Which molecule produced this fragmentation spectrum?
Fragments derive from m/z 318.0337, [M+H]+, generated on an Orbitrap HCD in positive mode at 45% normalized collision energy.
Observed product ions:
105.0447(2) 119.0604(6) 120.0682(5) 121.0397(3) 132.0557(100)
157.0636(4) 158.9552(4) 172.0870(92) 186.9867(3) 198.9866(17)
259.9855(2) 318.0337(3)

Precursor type [M+H]+; M(neutral) = 318.0337 - 1.0073 = 317.0264 Da.
Elemental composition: C13H12BrN5, -3.7 ppm, RDBE 10.
Taking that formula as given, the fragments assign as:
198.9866 C7H8BrN2+, loss of C6H5N3
172.0870 C10H10N3+, loss of C3H3BrN2
132.0557 C7H6N3+, loss of C6H7BrN2
120.0682 C7H8N2+, loss of C6H5BrN3
119.0604 C7H7N2+, loss of C6H6BrN3
Substructure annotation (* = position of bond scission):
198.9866 *CC(C*)Cn1cc(Br)cn1
172.0870 *CC1CN(c2ccc(C#N)cn2)C1
Output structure N#Cc1ccc(N2CC(Cn3cc(Br)cn3)C2)nc1, formula C13H12BrN5.
